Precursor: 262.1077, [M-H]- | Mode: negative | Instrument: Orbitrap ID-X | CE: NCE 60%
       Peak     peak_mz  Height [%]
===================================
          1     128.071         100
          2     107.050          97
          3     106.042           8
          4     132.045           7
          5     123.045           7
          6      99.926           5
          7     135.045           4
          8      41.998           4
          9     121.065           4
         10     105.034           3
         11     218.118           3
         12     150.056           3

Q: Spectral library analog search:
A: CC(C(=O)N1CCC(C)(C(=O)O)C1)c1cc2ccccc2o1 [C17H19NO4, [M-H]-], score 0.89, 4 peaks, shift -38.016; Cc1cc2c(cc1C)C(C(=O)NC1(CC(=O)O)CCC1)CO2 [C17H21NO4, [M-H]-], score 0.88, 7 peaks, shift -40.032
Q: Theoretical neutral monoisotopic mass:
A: 263.1158
Q: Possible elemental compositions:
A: C8H18N5O3P (+1.0 ppm), C12H19F2NOS (-2.1 ppm), C14H17NO4 (-3.0 ppm), C5H16F3N7S (+3.7 ppm); 8 CHNOPSFCl formulas within 5 ppm
Q: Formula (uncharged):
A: C14H17NO4
Q: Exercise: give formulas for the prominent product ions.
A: 132.045 C8H6NO-, 128.071 C6H10NO2-, 123.045 C7H7O2-, 107.050 C7H7O-, 106.042 C7H6O-
Q: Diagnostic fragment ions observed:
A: 41.998 = cyanate
Q: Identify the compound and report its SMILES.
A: c1cc(C)cc(C(=O)N2CCC(C(=O)O)CC2)c1O
